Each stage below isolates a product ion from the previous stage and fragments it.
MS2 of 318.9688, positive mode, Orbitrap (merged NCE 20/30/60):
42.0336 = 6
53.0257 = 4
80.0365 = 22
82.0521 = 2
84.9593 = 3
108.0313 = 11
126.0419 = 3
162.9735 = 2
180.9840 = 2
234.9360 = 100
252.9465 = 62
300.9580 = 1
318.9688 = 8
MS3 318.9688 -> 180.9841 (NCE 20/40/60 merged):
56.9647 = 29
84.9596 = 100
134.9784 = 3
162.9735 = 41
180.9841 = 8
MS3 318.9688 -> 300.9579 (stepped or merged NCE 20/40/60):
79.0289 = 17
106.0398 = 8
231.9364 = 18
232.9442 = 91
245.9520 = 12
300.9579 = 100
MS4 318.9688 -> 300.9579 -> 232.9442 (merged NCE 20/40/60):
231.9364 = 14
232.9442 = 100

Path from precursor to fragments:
C8H8IN4O2+ -(H2O)-> C8H6IN4O+ -(C3H2NO)-> C5H4IN3+
{"adduct": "[M+H]+", "formula": "C8H7IN4O2", "smiles": "Cn1cc(I)c(C(=O)Nc2ccon2)n1"}
